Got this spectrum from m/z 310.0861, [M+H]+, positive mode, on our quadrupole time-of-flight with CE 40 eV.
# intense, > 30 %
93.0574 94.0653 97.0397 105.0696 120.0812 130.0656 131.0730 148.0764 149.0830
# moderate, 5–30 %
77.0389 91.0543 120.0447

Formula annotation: C13H15N3O4S
Substructures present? amide; benzene ring
Identify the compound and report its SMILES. Cc1nc(CS(=O)(=O)C(C)C(=O)Nc2ccccc2)no1
